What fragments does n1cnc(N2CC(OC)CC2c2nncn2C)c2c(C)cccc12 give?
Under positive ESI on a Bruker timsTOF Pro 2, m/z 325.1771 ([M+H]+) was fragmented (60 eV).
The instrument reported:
116.050[219] 134.072[185](C7H8N3+) 143.061[427](C9H7N2+) 145.073[153] 157.066[309] 170.072[267](C10H8N3+) 172.087[999](C10H10N3+) 184.087[543](C11H10N3+)
CCS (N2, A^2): 175.5
